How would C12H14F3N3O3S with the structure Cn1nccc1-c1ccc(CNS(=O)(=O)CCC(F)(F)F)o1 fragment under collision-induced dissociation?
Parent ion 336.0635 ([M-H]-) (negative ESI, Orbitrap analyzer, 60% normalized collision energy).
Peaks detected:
strong (>30%): 63.962 64.970
medium (5-30%): 41.003 79.957 105.045 147.056
weak (<5%): 61.970 82.960 176.082 178.020 195.023
